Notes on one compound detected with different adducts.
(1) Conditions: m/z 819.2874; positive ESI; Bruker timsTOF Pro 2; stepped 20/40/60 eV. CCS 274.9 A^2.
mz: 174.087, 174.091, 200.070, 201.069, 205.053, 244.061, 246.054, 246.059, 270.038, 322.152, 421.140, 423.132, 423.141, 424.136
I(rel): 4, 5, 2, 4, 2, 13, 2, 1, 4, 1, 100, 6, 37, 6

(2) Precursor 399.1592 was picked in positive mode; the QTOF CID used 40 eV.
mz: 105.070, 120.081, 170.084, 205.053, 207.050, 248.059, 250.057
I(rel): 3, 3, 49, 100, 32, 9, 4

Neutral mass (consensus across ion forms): 398.1491 from 819.2874 as [2M+Na]+; 398.1519 from 399.1592 as [M+H]+
{"formula": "C21H23ClN4O2", "fragments": "from the [2M+Na]+ precursor, 421.140 C21H23ClN4NaO2+", "smiles": "COCc1ccccc1CNC(=O)NC(c1ccc(Cl)cc1)c1nccn1C"}
